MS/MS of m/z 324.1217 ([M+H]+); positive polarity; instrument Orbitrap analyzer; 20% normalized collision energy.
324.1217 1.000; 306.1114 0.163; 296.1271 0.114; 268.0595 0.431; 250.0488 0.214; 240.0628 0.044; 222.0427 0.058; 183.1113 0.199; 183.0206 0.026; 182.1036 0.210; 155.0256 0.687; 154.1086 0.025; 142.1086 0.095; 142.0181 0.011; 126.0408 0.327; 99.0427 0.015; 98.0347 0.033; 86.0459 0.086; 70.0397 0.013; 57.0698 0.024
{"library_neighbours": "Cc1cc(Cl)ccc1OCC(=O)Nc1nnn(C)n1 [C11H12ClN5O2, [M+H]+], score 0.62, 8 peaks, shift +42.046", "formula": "C14H18ClN5O2", "precursor_ion": "C14H19ClN5O2+", "fragments": "268.0595 C10H11ClN5O2+; 250.0488 C10H9ClN5O+; 182.1036 C7H12N5O+; 155.0256 C8H8ClO+; 126.0408 C3H4N5O+", "groups": "amide; benzene ring; aryl chloride", "smiles": "CCCCn1nnc(NC(=O)COc2ccc(Cl)cc2C)n1"}
